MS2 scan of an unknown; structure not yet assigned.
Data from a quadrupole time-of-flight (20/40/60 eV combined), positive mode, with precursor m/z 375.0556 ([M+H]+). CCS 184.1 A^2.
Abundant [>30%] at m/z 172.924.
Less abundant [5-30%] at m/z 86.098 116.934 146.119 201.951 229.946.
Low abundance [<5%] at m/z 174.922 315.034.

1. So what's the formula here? C14H19BrN2O5
2. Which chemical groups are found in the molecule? ester, amide, methoxy, furan, aryl bromide
3. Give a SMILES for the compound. COC(=O)C(CC(C)C)NC(=O)CNC(=O)c1ccc(Br)o1
